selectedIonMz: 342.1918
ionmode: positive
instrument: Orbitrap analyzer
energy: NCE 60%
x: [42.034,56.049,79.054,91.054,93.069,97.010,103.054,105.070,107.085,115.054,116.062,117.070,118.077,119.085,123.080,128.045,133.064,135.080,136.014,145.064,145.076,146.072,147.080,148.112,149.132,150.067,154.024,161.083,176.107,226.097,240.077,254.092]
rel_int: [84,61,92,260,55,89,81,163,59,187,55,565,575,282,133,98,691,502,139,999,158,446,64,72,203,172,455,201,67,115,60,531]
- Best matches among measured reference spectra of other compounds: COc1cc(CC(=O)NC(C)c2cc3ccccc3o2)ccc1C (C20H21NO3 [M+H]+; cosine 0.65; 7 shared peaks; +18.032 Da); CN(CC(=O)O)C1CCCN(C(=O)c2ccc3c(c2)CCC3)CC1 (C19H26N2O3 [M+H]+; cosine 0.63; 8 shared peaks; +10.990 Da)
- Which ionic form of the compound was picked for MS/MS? [M+H]+
- Give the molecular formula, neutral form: C18H23N5O2
- Elemental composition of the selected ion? C18H24N5O2+
- Which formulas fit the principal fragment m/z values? 145.064 C10H9O+, 133.064 C9H9O+, 118.077 C9H10+
- Structure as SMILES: CNCc1c(C)cc(C(=O)Nc2cn[nH]c2C(=O)NC2CC2)cc1C
